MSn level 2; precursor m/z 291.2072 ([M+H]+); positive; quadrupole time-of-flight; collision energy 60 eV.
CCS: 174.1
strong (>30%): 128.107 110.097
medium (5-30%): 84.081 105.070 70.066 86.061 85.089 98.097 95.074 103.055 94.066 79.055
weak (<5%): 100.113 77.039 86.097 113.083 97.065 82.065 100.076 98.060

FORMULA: C17H26N2O2
SMILES: C(=O)(CCN1CC(C)OC(C)C1)NC(C)c1ccccc1
NAME: 3-(2,6-dimethylmorpholin-4-yl)-N-(1-phenylethyl)propanamide
